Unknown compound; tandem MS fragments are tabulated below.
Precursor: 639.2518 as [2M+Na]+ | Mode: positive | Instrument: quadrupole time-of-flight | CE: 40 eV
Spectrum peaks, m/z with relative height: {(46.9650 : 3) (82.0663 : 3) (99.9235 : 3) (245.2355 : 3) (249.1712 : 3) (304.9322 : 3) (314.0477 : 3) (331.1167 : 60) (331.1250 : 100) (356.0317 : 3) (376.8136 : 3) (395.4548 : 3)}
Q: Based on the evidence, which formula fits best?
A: C14H20N4O2S
Q: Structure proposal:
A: CCc1n[nH]c(NS(=O)(=O)c2ccc(C(C)(C)C)cc2)n1
